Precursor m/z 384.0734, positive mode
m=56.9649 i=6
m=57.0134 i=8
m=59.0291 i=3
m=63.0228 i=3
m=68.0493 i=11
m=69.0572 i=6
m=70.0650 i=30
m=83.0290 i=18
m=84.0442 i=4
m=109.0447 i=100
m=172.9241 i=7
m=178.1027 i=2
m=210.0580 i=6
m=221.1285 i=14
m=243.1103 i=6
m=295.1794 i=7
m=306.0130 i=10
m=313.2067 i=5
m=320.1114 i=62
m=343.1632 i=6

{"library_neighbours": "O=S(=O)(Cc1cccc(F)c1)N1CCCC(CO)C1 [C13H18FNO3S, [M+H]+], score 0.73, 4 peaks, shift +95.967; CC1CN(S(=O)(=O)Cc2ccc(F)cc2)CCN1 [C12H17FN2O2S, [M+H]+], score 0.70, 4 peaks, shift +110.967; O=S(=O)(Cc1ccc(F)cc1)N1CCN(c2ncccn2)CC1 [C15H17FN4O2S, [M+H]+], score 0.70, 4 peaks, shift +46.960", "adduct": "[M+H]+", "formula": "C17H18FNO4S2", "smiles": "O=S(=O)(c1ccccc1)C1CCN(S(=O)(=O)Cc2cccc(F)c2)C1", "instrument": "Orbitrap ID-X, MSn scans merged into one pseudo-MS2", "collision_energy": "NCE 15/20/40/60 merged"}
